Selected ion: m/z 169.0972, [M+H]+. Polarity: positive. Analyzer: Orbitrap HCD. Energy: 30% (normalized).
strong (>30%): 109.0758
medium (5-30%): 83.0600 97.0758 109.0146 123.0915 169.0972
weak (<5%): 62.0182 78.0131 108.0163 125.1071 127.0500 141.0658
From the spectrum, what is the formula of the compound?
C8H12N2O2
Can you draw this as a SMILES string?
n1(C)cc(C(C)CC(=O)O)cn1
